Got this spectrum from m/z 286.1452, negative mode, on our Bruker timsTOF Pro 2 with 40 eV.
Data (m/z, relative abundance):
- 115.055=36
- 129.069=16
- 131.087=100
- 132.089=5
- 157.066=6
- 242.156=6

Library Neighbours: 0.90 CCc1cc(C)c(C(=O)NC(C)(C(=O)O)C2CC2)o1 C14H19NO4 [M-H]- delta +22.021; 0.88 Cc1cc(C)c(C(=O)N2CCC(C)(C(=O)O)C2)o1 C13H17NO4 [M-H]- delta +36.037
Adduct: [M-H]-
Neutral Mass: 287.1521
Candidate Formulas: C17H21NO3 (+1.2 ppm), C14H22FNO4 (-2.8 ppm), C12H22ClN5O (+4.1 ppm), C15H20F3NO (+9.7 ppm); 16 CHNOPSFCl formulas within 10 ppm
Formula: C17H21NO3
Precursor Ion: C17H20NO3-
Fragments: 131.087 C10H11-; 129.069 C10H9-; 115.055 C9H7-
Groups: carboxylic acid, amide, benzene ring, pyrrolidine
Name: 3-methyl-1-[1-(2-methylphenyl)cyclopropanecarbonyl]pyrrolidine-3-carboxylic acid
Smiles: c1ccc(C)c(C2(C(=O)N3CCC(C)(C(=O)O)C3)CC2)c1
